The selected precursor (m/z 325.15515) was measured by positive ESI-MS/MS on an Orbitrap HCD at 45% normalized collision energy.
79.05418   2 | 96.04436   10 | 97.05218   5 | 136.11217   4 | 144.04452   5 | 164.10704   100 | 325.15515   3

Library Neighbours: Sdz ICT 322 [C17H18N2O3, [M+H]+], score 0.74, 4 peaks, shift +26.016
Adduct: [M+H]+
Neutral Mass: 324.1474
Candidate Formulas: C11H22ClFN6O2 (+0.6 ppm), C19H20N2O3 (+1.5 ppm), C13H26Cl2N4O (-1.5 ppm), C9H18F2N8O3 (+2.7 ppm), C9H21FN8O2S (-4.2 ppm); 21 CHNOPSFCl formulas within 5 ppm
Formula: C19H20N2O3
Fragments: 164.10704 C10H14NO+; 144.04452 C9H6NO+; 136.11217 C9H14N+; 97.05218 C5H7NO+; 96.04436 C5H6NO+
Rdbe: 11
Groups: ester, ketone, tertiary amine, benzene ring, indole, piperidine
Smiles: O=C(OC1CC2CC3CC(C1)N2CC3=O)c1c[nH]c2ccccc12
Name: dolasetron
